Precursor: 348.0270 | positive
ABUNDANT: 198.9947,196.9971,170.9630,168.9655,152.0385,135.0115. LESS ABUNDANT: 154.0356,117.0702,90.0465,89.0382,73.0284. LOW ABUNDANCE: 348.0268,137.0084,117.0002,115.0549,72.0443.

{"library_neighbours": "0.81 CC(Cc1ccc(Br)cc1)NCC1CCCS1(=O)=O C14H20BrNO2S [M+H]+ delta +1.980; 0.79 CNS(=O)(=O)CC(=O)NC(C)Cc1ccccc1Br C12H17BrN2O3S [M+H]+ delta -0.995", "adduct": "[M+H]+", "neutral_mass": "347.0191", "formula": "C13H18BrNO3S", "smiles": "CC(C)(NC(=O)CCS(C)(=O)=O)c1ccccc1Br", "instrument": "Bruker timsTOF Pro 2", "collision_energy": "20/40/60 eV combined", "ccs": "164.9"}
